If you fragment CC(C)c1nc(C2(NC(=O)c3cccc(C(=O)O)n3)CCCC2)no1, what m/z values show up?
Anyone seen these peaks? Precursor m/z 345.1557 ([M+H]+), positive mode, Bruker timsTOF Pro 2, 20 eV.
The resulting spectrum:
109.0768 <20> = C6H9N2+; 149.0355 <16> = C7H5N2O2+; 167.0458 <100> = C7H7N2O3+; 179.1186 <62> = C10H15N2O+; 205.0977 <4> = C11H13N2O2+; 215.0828 <9> = C12H11N2O2+; 233.0932 <99> = C12H13N2O3+; 345.1562 <21> = C17H21N4O4+
